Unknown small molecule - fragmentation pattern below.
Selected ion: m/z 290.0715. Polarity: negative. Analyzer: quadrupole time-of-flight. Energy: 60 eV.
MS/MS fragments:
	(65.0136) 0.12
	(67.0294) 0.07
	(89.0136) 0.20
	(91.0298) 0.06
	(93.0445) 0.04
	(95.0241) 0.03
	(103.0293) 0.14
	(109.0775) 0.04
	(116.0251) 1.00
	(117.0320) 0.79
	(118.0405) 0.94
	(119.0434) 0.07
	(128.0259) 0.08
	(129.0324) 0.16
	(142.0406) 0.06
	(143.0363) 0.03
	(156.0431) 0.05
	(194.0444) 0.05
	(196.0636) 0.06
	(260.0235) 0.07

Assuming [M-H]-, subtracting the adduct gives 290.0715 + 1.0073 = 291.0788 Da for the neutral.
Formula: C12H13N5O2S, -0.8 ppm, RDBE 9 (one of 42 candidates at 10 ppm).
Peak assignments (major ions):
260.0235 C10H6N5O2S-, loss of C2H6
118.0405 C6H4N3-, loss of C6H8N2O2S
116.0251 C6H2N3-, loss of C6H10N2O2S
103.0293 C6H3N2-, loss of C6H9N3O2S
93.0445 C5H5N2-, loss of C7H7N3O2S
91.0298 C5H3N2-, loss of C7H9N3O2S
89.0136 C5HN2-, loss of C7H11N3O2S
67.0294 C3H3N2-, loss of C9H9N3O2S
65.0136 C3HN2-, loss of C9H11N3O2S
Thus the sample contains N-(2-cyanopyridin-4-yl)-1-(propan-2-yl)-1H-pyrazole-4-sulfonamide (C12H13N5O2S), drawn as CC(C)n1cc(S(=O)(=O)Nc2ccnc(C#N)c2)cn1.
